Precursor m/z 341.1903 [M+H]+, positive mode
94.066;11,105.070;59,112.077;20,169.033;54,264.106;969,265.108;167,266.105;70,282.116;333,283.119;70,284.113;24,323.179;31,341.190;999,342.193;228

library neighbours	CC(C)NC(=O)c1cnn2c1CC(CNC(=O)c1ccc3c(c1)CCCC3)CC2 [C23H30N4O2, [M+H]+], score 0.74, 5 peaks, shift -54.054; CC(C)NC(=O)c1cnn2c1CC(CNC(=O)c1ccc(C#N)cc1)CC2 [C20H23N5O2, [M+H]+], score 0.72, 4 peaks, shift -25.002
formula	C17H28N2O3S
neutral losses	H2O (water) to 323.179
smiles	CCc1ccccc1S(=O)(=O)N1CCC(CO)(NC(C)C)CC1
name	[1-(2-ethylbenzenesulfonyl)-4-[(propan-2-yl)amino]piperidin-4-yl]methanol
instrument	Bruker timsTOF Pro 2
collision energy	20 eV
ccs	176.4
